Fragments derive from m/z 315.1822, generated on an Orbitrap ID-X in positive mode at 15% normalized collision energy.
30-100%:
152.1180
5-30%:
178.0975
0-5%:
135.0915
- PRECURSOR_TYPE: [M+H]+
- Which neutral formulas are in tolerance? C9H24ClFN8O (+1.1 ppm), C17H22N4O2 (+2.1 ppm), C17H30OS2 (+3.6 ppm), C12H23ClN8 (+4.8 ppm); 14 CHNOPSFCl formulas within 5 ppm
- Elemental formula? C17H22N4O2
- Precursor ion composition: C17H23N4O2+
- Which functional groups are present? methoxy; urea; benzene ring; piperidine; pyrazole
- Annotated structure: COCc1cccc(NC(=O)N2CCCCC2c2ccn[nH]2)c1
